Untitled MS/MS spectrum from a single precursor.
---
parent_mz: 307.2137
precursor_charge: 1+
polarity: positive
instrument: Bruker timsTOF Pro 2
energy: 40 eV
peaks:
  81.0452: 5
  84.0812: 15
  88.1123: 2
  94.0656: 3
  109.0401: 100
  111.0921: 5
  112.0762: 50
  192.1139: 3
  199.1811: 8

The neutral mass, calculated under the [M+H]+ assumption, is 307.2137 - 1.0073 = 306.2064 Da.
Tolerance 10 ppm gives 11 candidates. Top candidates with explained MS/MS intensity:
C9H26N10S +0.5 ppm, 46%
C16H26N4O2 +2.8 ppm, 100%
C11H27ClN8 +5.6 ppm, 96%
C9H23FN10O +7.8 ppm, 48%
C16H26N4O2 was retained as the molecular formula: +2.8 ppm, RDBE 6, best fragment agreement.
Identify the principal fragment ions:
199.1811 C11H23N2O+, loss of C5H4N2O
112.0762 C6H10NO+, loss of C10H17N3O
109.0401 C5H5N2O+, loss of C11H22N2O
84.0812 C5H10N+, loss of C11H17N3O2; tetrahydropyridinium (piperidine type)
81.0452 C4H5N2+, loss of C12H22N2O2
Structural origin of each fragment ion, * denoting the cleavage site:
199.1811 *N1CCC(C(=O)NC(C)C(C)C)CC1
112.0762 *C(=O)NC(C)C(C)C
109.0401 *C(=O)c1c[nH]c(C)n1
84.0812 *NC(C)C(C)C
Final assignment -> 1-(2-methyl-1H-imidazole-4-carbonyl)-N-(3-methylbutan-2-yl)piperidine-4-carboxamide, C16H26N4O2, Cc1nc(C(=O)N2CCC(C(=O)NC(C)C(C)C)CC2)c[nH]1
